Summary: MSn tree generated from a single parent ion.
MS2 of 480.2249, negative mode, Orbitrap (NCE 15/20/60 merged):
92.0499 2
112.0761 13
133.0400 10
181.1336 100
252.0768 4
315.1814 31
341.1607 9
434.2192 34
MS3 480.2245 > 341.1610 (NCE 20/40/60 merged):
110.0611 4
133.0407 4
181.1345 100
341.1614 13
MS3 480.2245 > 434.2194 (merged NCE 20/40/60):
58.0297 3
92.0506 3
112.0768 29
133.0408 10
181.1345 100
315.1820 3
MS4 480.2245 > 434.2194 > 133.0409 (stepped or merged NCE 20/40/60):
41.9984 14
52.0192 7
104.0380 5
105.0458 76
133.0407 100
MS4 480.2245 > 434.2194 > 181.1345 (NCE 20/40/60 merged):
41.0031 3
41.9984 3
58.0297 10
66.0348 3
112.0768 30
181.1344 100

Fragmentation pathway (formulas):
C25H30N5O5- -(C7H9NO2)-> C18H21N4O3-
C25H30N5O5- -(CH2O2)-> C24H28N5O3- -(C17H23N3O2)-> C7H5N2O-
C25H30N5O5- -(CH2O2)-> C24H28N5O3- -(C14H11N3O2)-> C10H17N2O-
Question: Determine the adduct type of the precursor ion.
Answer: [M+HCOO]-
Question: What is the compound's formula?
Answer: C24H29N5O3
Question: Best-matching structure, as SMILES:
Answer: O=C(Nc1ccccc1)Nc1ccc(NC(=O)N2CCCC(C(=O)NCC3CC3)C2)cc1
Question: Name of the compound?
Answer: N3-(CYCLOPROPYLMETHYL)-N1-{4-[(PHENYLCARBAMOYL)AMINO]PHENYL}PIPERIDINE-1,3-DICARBOXAMIDE
